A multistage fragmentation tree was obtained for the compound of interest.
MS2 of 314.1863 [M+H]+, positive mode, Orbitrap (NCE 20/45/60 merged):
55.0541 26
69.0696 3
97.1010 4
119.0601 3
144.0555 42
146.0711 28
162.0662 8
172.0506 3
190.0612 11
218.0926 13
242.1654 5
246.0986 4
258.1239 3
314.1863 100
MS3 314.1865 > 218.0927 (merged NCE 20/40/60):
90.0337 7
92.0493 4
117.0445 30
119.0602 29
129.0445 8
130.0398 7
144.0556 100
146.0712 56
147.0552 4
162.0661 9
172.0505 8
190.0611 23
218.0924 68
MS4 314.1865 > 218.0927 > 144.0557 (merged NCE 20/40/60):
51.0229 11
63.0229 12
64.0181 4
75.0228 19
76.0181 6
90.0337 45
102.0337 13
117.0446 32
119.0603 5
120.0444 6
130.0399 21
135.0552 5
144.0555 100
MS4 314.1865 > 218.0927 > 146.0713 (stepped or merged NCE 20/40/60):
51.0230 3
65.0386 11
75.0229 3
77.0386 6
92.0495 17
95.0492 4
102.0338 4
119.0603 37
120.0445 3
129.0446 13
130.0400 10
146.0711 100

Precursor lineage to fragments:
C18H24N3O2+ -(C7H12)-> C11H12N3O2+ -(C3H6O2)-> C8H6N3+
C18H24N3O2+ -(C7H12)-> C11H12N3O2+ -(C3H4O2)-> C8H8N3+
Formula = C18H23N3O2
Smiles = CCOC(=O)c1nc2ccccc2nc1NC1CCC(C)CC1
